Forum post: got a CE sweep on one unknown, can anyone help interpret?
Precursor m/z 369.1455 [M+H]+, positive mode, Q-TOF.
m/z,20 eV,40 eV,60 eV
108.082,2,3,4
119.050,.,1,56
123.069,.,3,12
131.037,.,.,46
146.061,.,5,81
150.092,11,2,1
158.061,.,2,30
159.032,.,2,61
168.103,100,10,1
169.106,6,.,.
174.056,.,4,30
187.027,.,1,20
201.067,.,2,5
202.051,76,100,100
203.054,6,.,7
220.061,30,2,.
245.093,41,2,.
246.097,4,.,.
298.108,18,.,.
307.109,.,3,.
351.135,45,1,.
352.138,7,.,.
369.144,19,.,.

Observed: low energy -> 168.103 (C9H14NO2+) base peak; high energy -> 202.051 (C11H8NO3+) base peak.
1. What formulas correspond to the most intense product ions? 351.135 C20H19N2O4+; 245.093 C13H13N2O3+; 202.051 C11H8NO3+; 174.056 C10H8NO2+; 168.103 C9H14NO2+; 159.032 C9H5NO2+; 158.061 C10H8NO+; 150.092 C9H12NO+
2. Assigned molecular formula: C20H20N2O5
3. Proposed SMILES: COc1ccc2c(O)c(C(=O)N3CCOC(c4ccc(C)o4)C3)cnc2c1
